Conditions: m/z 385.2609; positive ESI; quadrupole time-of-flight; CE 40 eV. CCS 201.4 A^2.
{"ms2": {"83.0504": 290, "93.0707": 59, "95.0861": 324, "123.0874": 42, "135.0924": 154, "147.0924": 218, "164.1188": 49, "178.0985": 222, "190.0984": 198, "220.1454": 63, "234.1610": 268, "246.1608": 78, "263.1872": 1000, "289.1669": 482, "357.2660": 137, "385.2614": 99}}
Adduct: [M+H]+
Formula: C22H32N4O2
Groups: amide; pyrrolidine; imidazole
Smiles: Cn1cncc1C1CN(C(=O)C(C2CC2)C2CC2)CC1CNC(=O)C1(C)CC1
